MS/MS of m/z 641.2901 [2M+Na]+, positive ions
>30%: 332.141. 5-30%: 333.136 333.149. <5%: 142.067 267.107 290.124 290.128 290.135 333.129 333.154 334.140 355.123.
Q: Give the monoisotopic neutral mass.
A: 309.1511
Q: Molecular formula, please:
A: C15H23N3O2S
Q: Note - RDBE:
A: 6
Q: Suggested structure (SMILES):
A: CCC(NC(=O)C(CC)N1CCCC1=O)c1ncc(C)s1
Q: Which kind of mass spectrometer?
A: Bruker timsTOF Pro 2
Q: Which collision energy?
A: 40 eV
Q: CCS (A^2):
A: 246.8
